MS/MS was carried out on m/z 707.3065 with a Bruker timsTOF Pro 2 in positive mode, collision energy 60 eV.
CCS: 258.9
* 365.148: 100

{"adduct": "[2M+Na]+", "formula": "C19H22N2O4", "fragments": "365.148 C19H22N2NaO4+"}
